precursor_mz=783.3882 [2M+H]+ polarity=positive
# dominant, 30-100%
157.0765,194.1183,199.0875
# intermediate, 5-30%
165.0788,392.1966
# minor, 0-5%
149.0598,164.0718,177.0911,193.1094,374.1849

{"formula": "C23H25N3O3", "precursor_ion": "C46H51N6O6+", "fragments": "392.1966 C23H26N3O3+; 199.0875 C12H11N2O+; 194.1183 C11H16NO2+; 157.0765 C10H9N2+", "smiles": "CCOc1cc2c(cc1NC(=O)CCc1cnn(-c3ccccc3)c1)OC(C)C2", "instrument": "Bruker timsTOF Pro 2", "collision_energy": "60 eV", "ccs": "274.0"}
